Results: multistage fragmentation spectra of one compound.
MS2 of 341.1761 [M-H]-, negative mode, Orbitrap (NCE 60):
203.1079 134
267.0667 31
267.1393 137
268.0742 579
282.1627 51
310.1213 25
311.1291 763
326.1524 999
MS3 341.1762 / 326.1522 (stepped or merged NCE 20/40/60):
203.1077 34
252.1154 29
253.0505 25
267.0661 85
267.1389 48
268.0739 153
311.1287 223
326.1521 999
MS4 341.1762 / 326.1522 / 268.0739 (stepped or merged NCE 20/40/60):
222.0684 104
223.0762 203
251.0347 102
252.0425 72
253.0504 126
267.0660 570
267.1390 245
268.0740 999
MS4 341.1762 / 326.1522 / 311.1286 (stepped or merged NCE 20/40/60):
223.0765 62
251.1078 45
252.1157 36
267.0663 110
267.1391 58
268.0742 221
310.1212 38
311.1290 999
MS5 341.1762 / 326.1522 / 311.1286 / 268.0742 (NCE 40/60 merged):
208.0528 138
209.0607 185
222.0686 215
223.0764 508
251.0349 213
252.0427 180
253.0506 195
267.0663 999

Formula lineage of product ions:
C21H25O4-, minus CH3 gives C20H22O4-, minus C4H10 gives C16H12O4-
C21H25O4-, minus CH3 gives C20H22O4-, minus CH3 gives C19H19O4-, minus C3H7 gives C16H12O4-
{"formula": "C21H26O4", "class": "Lipids and lipid-like molecules / Steroids and steroid derivatives", "smiles": "COc1c(C(C)C)cc(O)c2c1CCC1C3=C(CCC21C)C(=O)OC3", "name": "Neotriptophenolide"}
